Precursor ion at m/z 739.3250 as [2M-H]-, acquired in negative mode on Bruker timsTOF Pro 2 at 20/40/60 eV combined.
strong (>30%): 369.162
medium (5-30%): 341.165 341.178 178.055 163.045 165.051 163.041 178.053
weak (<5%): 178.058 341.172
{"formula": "C16H26N4O4S", "smiles": "Cc1cc(N2CCCC(NS(=O)(=O)CC3CCOCC3)C2=O)n(C)n1"}
